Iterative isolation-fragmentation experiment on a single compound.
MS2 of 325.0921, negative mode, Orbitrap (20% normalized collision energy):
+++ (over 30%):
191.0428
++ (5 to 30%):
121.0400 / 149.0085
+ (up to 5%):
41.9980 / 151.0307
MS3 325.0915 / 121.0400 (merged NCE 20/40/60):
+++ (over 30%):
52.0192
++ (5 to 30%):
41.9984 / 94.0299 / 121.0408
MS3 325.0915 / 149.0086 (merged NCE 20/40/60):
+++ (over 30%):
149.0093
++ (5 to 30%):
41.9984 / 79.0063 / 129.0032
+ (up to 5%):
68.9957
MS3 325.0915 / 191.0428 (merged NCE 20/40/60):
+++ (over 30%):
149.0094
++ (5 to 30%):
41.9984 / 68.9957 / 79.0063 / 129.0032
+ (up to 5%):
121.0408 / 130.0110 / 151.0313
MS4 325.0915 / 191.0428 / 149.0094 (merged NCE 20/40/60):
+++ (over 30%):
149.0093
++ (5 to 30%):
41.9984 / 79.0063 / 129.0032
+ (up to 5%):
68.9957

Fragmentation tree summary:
C14H12F3N4O2-, minus C8H7F3N2O gives C6H5N2O-
Adduct: [M-H]-
Formula: C14H13F3N4O2
Smiles: CC(C(=O)NCc1ccncc1)n1nc(C(F)(F)F)ccc1=O
